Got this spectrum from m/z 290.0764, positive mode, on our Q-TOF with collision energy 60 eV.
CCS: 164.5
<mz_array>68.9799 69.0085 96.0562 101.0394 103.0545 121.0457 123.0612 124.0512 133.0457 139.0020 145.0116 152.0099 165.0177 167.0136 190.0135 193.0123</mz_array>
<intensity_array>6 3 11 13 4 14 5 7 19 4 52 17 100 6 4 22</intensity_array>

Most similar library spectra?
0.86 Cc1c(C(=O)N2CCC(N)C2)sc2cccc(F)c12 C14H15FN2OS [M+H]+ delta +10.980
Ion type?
[M+H]+
How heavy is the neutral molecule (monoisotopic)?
289.0685
Assigned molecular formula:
C14H12FN3OS
What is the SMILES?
Cc1c(C(=O)Nc2ccn(C)n2)sc2cccc(F)c12
